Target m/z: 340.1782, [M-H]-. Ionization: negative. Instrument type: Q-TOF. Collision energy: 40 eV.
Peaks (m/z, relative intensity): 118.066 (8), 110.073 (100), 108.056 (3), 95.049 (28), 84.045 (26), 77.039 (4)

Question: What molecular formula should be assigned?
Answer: C18H23N5O2
Question: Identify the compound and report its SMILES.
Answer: C(CN1CCCC1=O)(NC(=O)Nc1cc(C)nn1C)c1ccccc1
Question: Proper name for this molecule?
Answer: 3-(1,3-dimethyl-1H-pyrazol-5-yl)-1-[2-(2-oxopyrrolidin-1-yl)-1-phenylethyl]urea
